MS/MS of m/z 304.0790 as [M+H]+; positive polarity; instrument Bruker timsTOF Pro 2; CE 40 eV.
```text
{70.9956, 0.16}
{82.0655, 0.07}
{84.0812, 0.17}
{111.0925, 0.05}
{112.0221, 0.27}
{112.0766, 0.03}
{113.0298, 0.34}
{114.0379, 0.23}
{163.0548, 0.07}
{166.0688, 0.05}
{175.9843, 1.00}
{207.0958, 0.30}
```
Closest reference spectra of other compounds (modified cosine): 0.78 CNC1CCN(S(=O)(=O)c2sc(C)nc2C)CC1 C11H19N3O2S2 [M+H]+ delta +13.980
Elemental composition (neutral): C11H17N3O3S2
Annotated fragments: 175.9843 C5H6NO2S2+; 163.0548 C5H11N2O2S+; 114.0379 C5H8NS+; 113.0298 C5H7NS+; 112.0221 C5H6NS+; 111.0925 C6H11N2+; 84.0812 C5H10N+; 82.0655 C5H8N+
Predicted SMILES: Cc1nc(C)c(S(=O)(=O)N2CC(C)C(C(N)=O)C2)s1
